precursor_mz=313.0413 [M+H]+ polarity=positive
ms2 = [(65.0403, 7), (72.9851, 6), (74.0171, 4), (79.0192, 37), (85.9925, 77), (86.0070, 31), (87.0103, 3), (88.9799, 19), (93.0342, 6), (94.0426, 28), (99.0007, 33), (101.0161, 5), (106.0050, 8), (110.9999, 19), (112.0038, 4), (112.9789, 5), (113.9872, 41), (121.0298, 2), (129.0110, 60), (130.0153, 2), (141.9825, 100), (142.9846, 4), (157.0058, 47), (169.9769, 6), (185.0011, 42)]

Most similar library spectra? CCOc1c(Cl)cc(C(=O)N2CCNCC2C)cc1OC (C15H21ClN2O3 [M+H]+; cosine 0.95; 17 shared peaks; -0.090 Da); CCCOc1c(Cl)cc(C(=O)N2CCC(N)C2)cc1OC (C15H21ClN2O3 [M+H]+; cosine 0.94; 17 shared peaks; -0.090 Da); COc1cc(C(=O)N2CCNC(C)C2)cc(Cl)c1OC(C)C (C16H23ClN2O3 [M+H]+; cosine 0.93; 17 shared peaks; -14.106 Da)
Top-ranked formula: C13H13ClN2O3S
Best-matching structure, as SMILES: COc1cc(C(=O)N(C)Cc2nccs2)cc(Cl)c1O
Instrument: Bruker timsTOF Pro 2
Energy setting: 60 eV
CCS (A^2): 171.5
